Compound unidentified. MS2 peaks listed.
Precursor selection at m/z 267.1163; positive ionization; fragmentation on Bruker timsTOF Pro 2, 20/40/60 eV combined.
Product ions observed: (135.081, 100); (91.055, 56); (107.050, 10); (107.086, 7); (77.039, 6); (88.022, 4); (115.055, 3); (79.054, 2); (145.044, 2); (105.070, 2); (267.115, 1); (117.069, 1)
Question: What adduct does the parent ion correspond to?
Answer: [M+H]+
Question: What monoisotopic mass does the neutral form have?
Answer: 266.1089
Question: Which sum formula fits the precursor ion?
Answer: C13H19N2O2S+
Question: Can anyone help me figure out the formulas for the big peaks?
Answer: 135.081 C9H11O+, 107.086 C8H11+, 107.050 C7H7O+, 91.055 C7H7+, 77.039 C6H5+
Question: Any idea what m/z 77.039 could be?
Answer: C6H5+
Question: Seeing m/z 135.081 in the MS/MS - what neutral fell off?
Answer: C4H8N2OS
Question: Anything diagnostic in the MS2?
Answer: 91.055 = benzyl/tropylium; 77.039 = phenyl
Question: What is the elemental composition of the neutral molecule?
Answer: C13H18N2O2S
Question: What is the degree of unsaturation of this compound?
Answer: 6
Question: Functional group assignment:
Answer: amide; secondary amine; thioether; benzene ring
Question: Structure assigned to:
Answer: N-[(2-ethoxyphenyl)methyl]-1,3-thiazolidine-4-carboxamide
Question: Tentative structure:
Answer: S1CNC(C(=O)NCc2ccccc2OCC)C1
